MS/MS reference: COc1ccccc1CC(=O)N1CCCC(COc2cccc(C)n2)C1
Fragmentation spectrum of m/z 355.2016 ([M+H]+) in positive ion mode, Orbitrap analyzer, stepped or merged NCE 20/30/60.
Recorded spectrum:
"M/Z","rel_int","Ion"
"98.096","100","C6H12N+"
"246.149","89","C15H20NO2+"
"44.049","40","C2H6N+"
"121.065","30","C8H9O+"
"119.060","15",""
"355.203","11","C21H27N2O3+"
"69.070","4","C5H9+"
"91.054","4","C7H7+"
"93.070","2","C7H9+"
